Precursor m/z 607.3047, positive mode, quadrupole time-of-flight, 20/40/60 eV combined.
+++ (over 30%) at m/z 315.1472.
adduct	[2M+Na]+
formula	C19H20N2O
fragments	315.1472 C19H20N2NaO+
rdbe	11
